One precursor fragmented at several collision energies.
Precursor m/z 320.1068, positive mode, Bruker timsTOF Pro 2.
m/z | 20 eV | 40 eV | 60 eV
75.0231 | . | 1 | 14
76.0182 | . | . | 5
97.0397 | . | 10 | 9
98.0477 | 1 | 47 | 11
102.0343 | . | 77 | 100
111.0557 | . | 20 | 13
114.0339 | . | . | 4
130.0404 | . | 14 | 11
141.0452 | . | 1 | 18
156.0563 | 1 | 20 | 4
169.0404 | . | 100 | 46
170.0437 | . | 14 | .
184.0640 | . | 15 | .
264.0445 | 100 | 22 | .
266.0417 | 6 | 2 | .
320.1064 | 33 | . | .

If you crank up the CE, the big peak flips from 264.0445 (C11H10N3O3S+) to 102.0343 (C7H4N+).
Q: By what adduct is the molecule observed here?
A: [M+H]+
Q: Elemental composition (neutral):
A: C15H17N3O3S
Q: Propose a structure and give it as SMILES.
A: c1(C)cc(N(CC(C)C)S(=O)(=O)c2cccc(C#N)c2)no1
Q: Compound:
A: 3-cyano-N-(5-methyl-1,2-oxazol-3-yl)-N-(2-methylpropyl)benzene-1-sulfonamide
